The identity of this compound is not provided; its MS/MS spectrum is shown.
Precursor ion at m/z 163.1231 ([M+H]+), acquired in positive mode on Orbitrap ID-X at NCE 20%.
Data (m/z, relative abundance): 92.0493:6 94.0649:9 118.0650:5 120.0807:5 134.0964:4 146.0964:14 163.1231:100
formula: C10H14N2
smiles: c1cncc(C2CCCCN2)c1
name: 3-(piperidin-2-yl)pyridine
